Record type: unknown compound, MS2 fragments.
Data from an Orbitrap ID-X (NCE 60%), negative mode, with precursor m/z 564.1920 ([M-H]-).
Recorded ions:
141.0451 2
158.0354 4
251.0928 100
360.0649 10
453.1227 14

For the [M-H]- case the neutral comes to 564.1920 + 1.0073 = 565.1993 Da.
Accurate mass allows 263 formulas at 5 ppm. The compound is C31H28ClN7O2 (0.0 ppm, 21 rings plus double bonds).
Fragment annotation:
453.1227 C25H18ClN6O-, loss of C6H9NO
360.0649 C19H11ClN5O-, loss of C12H16N2O
Fragmentation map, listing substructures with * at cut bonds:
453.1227 *Nc1cccc(C(=O)Nc2cccc(Nc3ncc(Cl)c(-c4c[nH]c5ccccc45)n3)c2)c1
360.0649 *C(=O)Nc1cccc(Nc2ncc(Cl)c(-c3c[nH]c4ccccc34)n2)c1
Here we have THZ2, C31H28ClN7O2, whose SMILES is CN(C)CC=CC(=O)Nc1cccc(C(=O)Nc2cccc(Nc3ncc(Cl)c(-c4c[nH]c5ccccc45)n3)c2)c1.
